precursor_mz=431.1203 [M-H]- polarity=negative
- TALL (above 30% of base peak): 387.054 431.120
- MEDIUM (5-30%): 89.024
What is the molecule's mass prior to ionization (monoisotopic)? 432.1274
Which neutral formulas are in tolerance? C22H25ClN2O3S (+0.3 ppm), C18H15F3N8O2 (+1.3 ppm), C13H25ClN4O10 (+3.8 ppm); 124 CHNOPSFCl formulas within 5 ppm
Formula: C22H25ClN2O3S
MS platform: Orbitrap ID-X
Collision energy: NCE 20%
